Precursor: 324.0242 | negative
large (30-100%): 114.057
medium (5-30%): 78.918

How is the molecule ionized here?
[M-H]-
Which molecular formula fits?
C14H16BrNO3
Key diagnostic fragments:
78.918 = bromide
Assigned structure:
O=C(O)C1CCCN1C(=O)CCc1ccc(Br)cc1
Which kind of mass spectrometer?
Bruker timsTOF Pro 2
CE:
40 eV
CCS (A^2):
169.2
